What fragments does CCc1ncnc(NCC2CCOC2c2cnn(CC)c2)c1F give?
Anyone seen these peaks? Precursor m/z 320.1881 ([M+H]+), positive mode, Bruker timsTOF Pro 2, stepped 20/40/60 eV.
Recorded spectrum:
**Major (above 30% of base peak)** 154.0780 [C7H9FN3+]; 167.1184 [C9H15N2O+]; 179.0344
**Moderate (5-30%)** 179.1184 [C10H15N2O+]; 121.0288; 139.0544; 320.1886 [C16H23FN5O+]; 112.0434 [C5H5FN2+]
**Minor (below 5%)** 149.1075 [C9H13N2+]; 109.0765 [C6H9N2+]; 93.0337; 142.0778 [C6H9FN3+]; 94.0658; 121.0766 [C7H9N2+]; 137.1077 [C8H13N2+]; 224.1193 [C11H15FN3O+]
Ion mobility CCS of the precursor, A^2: 175.2
